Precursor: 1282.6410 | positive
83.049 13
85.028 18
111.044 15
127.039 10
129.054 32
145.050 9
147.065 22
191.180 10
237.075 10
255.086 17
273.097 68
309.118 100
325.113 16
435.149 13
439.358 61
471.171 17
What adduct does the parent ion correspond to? [M+NH4]+. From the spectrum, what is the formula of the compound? C60H96O28. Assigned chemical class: Lipids and lipid-like molecules > Prenol lipids > Terpene glycosides. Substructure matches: carboxylic acid; ester; alcohol; glycoside. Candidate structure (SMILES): CC1OC(OC2C(CO)OC(OCC3OC(OC(=O)C45CCC(C)(C)CC4C4=CCC6C7(C)CCC(OC8OC(C(=O)O)C(O)C(OC9OC(CO)C(O)C(O)C9O)C8O)C(C)(C)C7CCC6(C)C4(C)CC5)C(O)C(O)C3O)C(O)C2O)C(O)C(O)C1O. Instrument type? Orbitrap ID-X. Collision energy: stepped or merged NCE 15/20/60.
